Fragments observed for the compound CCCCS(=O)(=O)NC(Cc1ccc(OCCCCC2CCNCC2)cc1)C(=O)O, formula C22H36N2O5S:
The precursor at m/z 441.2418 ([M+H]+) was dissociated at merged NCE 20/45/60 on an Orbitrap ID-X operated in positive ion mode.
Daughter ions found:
56.0492,20 "C3H6N+" / 69.0695,16 "C5H9+" / 82.0647,17 "C5H8N+" / 84.0804,28 "C5H10N+" / 98.0960,38 "C6H12N+" / 112.1116,18 "C7H14N+" / 121.0644,16 "C8H9O+" / 126.1272,29 "C8H16N+" / 138.1272,17 "C9H16N+" / 140.1430,100 "C9H18N+" / 276.1959,52 "C17H26NO2+" / 441.2417,92 "C22H37N2O5S+"
